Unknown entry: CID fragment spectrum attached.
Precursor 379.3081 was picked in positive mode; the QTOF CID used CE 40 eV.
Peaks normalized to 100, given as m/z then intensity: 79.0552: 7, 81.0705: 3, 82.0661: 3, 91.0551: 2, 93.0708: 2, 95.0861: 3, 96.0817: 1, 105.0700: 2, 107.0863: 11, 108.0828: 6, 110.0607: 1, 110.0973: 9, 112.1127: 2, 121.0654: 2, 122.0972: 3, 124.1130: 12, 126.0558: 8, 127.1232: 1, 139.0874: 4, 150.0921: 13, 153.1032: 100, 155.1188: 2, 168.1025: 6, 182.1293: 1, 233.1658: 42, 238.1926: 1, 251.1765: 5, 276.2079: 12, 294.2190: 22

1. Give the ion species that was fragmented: [M+H]+
2. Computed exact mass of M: 378.2995
3. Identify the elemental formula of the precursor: C21H39N4O2+
4. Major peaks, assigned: 294.2190 C16H28N3O2+, 233.1658 C14H21N2O+, 153.1032 C8H13N2O+
5. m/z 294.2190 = C16H28N3O2+
6. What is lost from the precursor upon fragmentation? C5H11N (piperidine) to 294.2190
7. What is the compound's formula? C21H38N4O2
8. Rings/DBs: 5
9. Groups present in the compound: alcohol, tertiary amine, urea, piperidine
10. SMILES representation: CN1CCC(CNC(=O)N2CCC(O)(C3CC3)CC2)(N2CCCCC2)CC1
11. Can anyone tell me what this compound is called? 4-cyclopropyl-4-hydroxy-N-({1'-methyl-[1,4'-bipiperidin]-4'-yl}methyl)piperidine-1-carboxamide
